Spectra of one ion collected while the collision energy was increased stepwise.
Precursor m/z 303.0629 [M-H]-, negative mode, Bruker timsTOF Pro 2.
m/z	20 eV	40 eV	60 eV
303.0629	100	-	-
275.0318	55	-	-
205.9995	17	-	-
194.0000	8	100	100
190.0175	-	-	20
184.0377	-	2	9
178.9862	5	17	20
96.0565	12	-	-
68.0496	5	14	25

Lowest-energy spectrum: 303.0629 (C12H11ClF3N4-) on top. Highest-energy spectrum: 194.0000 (C7H4ClF3N-) on top.
fragments: 275.0318 C10H7ClF3N4-; 205.9995 C8H4ClF3N-; 194.0000 C7H4ClF3N-; 190.0175 C9H5ClN3-; 178.9862 C7H3ClF3-; 96.0565 C4H6N3-
formula: C12H12ClF3N4
smiles: CCn1nncc1CNc1ccc(Cl)c(C(F)(F)F)c1
